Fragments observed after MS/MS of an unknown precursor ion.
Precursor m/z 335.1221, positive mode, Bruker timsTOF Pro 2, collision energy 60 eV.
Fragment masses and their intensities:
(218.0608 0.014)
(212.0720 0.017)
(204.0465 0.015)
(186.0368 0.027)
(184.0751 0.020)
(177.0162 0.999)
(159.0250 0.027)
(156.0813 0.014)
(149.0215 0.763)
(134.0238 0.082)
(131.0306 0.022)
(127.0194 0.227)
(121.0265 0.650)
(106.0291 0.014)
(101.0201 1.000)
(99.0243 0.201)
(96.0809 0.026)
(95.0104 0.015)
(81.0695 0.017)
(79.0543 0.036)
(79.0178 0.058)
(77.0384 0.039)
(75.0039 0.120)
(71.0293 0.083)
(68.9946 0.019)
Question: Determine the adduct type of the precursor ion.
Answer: [M+H]+
Question: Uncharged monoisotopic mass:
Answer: 334.1140
Question: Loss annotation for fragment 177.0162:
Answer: C7H14N2O2
Question: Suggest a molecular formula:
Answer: C14H17F3N2O4
Question: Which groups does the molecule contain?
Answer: amide, alcohol, piperidine, furan, trifluoromethyl
Question: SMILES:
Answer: Cc1cc(C(=O)N2CCCC(O)(CC(N)=O)C2)c(C(F)(F)F)o1
